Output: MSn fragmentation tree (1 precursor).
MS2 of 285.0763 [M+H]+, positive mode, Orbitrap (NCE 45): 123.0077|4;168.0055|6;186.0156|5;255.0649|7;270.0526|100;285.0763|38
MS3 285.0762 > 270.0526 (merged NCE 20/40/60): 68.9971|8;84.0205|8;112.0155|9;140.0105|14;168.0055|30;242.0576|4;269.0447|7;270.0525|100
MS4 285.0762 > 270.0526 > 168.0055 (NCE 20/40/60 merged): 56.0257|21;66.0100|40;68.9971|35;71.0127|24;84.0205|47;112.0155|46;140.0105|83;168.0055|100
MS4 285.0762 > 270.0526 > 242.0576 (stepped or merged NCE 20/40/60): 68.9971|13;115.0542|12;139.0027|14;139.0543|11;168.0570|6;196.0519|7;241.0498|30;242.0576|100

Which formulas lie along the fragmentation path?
C16H13O5+ -(CH3)-> C15H10O5+ -(CO)-> C14H10O4+
Q: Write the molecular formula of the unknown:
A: C16H12O5
Q: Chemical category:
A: Flavonoids / O-methylated flavonoids
Q: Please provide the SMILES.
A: COc1cc2oc(-c3ccccc3)cc(=O)c2c(O)c1O
Q: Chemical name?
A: Negletein
